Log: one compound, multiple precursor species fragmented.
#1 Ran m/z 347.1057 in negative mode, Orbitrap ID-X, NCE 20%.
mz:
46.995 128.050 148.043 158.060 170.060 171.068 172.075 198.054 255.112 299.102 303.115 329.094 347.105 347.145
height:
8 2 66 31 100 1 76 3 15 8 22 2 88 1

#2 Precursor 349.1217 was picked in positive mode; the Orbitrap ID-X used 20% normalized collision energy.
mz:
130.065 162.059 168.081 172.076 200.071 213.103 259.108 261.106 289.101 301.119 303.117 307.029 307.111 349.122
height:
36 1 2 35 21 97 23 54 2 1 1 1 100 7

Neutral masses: 348.1130 from 347.1057 as [M-H]-, 348.1144 from 349.1217 as [M+H]+.
MolecularFormula: C17H20N2O4S
Write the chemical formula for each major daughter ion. from the [M-H]- precursor, 303.115 C16H19N2O2S-, 172.075 C11H10NO-, 170.060 C11H8NO-, 158.060 C10H8NO-, 148.043 C5H10NO2S-
Predicted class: Amino acids, peptides, and analogues
Write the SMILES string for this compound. CSCCC(NC(=O)Cn1cc(C(C)=O)c2ccccc21)C(=O)O
Compound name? EiM08-11071
